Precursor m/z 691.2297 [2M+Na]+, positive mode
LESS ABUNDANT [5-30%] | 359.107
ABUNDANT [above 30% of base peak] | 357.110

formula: C16H19ClN4O2
instrument: Bruker timsTOF Pro 2
collision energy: 20 eV
ccs: 272.1
